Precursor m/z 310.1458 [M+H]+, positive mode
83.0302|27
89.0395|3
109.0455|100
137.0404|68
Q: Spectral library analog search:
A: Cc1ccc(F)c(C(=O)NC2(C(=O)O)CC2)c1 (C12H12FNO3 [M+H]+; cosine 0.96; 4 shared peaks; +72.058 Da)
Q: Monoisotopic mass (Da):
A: 309.1376
Q: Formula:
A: C16H20FNO4
Q: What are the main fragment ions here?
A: 137.0404 C8H6FO+; 109.0455 C7H6F+
Q: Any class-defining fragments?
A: 109.0455 = fluorobenzyl
Q: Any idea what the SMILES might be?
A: Cc1ccc(F)c(C(=O)N(CCC(=O)O)CC2CCCO2)c1
Q: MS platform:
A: Bruker timsTOF Pro 2
Q: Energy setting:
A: 60 eV
Q: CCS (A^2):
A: 167.9
